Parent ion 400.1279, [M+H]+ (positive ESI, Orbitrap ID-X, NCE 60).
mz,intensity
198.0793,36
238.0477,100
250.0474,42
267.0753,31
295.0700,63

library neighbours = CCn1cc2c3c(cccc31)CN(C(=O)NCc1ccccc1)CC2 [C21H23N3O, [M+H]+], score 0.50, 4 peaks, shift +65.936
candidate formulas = C18H17F4N3O3 (0.0 ppm), C15H22Cl2F3N5 (+0.5 ppm), C15H27ClFN3O2S2 (-2.8 ppm); 79 CHNOPSFCl formulas within 5 ppm
formula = C18H17F4N3O3
smiles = NCc1cc(Oc2cccc(C(=O)N3CC(O)C(F)C3)c2)nc(C(F)(F)F)c1
